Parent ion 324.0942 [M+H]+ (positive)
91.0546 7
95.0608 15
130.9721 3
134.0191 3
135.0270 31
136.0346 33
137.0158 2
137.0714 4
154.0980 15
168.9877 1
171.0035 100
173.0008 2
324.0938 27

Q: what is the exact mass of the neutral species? 323.0859
What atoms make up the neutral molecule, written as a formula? C15H18ClN3OS
For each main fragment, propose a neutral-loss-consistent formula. 171.0035 C8H8ClS+; 154.0980 C7H12N3O+; 136.0346 C8H8S+; 135.0270 C8H7S+; 95.0608 C5H7N2+
What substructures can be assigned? amide, thiophene, pyrazole, aryl chloride
Structure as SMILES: Cn1cc(CCC(=O)NC2CCCc3sc(Cl)cc32)cn1
Instrument: Bruker timsTOF Pro 2
Which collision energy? stepped 20/40/60 eV
Collision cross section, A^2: 169.9
